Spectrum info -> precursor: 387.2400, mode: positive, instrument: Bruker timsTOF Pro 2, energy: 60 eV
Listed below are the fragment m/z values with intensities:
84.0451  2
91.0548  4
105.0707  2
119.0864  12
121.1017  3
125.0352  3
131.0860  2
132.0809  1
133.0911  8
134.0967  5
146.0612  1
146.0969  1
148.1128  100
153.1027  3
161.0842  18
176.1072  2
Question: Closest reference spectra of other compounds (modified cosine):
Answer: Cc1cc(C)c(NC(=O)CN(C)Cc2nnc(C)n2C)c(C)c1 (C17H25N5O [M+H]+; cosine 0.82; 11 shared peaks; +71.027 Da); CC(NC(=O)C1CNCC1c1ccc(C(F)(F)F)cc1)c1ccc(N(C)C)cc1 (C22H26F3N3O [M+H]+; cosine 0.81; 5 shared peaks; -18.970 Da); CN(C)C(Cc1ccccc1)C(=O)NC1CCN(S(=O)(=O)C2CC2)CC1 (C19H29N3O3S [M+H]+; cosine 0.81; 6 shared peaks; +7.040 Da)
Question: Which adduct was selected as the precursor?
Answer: [M+H]+
Question: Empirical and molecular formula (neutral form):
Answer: C21H30N4O3
Question: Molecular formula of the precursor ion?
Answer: C21H31N4O3+
Question: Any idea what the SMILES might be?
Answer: Cc1cc(C)c(NC(=O)CN(C)CC(=O)Nc2cc(C(C)(C)C)no2)c(C)c1
Question: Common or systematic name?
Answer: N-(3-tert-butyl-1,2-oxazol-5-yl)-2-[methyl({[(2,4,6-trimethylphenyl)carbamoyl]methyl})amino]acetamide
